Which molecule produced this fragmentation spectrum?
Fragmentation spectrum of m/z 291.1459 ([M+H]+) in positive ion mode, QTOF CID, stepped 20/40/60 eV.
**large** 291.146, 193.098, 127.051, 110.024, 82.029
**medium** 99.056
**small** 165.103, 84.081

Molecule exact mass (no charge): 290.1379
Composition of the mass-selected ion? C14H19N4O3+
Single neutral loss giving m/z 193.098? C4H6N2O
Empirical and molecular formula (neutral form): C14H18N4O3
Which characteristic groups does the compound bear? amide, pyrazole
Which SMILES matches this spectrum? Cc1ncoc1C(=O)NC1CCCC1Oc1cnn(C)c1
